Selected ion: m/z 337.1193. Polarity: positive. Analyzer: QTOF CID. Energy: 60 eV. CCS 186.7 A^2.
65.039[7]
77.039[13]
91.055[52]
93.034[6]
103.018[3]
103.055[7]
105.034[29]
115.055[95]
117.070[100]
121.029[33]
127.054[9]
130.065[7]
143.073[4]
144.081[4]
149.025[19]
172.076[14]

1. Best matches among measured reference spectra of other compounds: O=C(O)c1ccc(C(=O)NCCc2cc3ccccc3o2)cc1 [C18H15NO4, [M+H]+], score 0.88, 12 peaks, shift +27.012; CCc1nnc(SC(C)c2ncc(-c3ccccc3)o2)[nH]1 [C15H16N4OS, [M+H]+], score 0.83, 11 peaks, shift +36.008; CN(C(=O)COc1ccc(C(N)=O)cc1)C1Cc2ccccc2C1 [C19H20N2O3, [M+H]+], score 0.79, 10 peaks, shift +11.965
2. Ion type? [M+H]+
3. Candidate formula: C19H16N2O4
4. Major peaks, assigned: 172.076 C11H10NO+; 149.025 C8H5O3+; 130.065 C9H8N+; 121.029 C7H5O2+; 105.034 C7H5O+; 93.034 C6H5O+; 91.055 C7H7+; 77.039 C6H5+
5. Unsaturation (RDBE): 13
6. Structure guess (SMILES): CC(NC(=O)c1cccc(C(=O)O)c1)c1ncc(-c2ccccc2)o1
